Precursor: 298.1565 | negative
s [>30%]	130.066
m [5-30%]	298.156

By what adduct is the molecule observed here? [M-H]-
Give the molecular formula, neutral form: C17H21N3O2
Looking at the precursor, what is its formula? C17H20N3O2-
Q: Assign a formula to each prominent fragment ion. 130.066 C9H8N-
Unsaturation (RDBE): 9
Output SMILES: CC1(C)NC(=O)CCC1NC(=O)Cc1ccccc1CC#N
What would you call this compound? 2-[2-(cyanomethyl)phenyl]-N-(2,2-dimethyl-6-oxopiperidin-3-yl)acetamide
MS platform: Bruker timsTOF Pro 2
Which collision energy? 20 eV
CCS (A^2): 173.1
